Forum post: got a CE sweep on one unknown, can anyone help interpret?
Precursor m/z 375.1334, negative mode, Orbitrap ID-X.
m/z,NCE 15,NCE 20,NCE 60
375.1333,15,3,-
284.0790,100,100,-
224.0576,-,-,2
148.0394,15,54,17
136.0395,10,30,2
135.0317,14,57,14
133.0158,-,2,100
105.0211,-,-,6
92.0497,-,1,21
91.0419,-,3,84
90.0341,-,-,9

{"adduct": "[M-H]-", "formula": "C22H20N2O4", "smiles": "COc1cccc(C=NNc2ccccc2C(=O)O)c1OCc1ccccc1"}
